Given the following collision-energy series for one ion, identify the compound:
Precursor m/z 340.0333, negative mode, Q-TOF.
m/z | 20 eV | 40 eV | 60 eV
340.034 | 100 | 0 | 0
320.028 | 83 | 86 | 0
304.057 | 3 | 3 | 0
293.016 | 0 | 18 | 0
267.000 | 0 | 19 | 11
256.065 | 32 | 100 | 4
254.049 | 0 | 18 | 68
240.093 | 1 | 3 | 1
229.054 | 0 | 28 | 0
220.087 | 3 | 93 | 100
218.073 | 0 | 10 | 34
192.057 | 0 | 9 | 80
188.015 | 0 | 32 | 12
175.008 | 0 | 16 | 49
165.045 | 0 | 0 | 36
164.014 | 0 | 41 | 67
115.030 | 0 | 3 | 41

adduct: [M-H]-
fragments: 320.028 C14H11ClN3O2S-, 293.016 C13H10ClN2O2S-, 115.030 C7H3N2-
formula: C14H13ClFN3O2S
smiles: O=S(=O)(Nc1cnc2c(n1)CCCC2)c1c(F)cccc1Cl
name: 2-chloro-6-fluoro-N-(5,6,7,8-tetrahydroquinoxalin-2-yl)benzene-1-sulfonamide
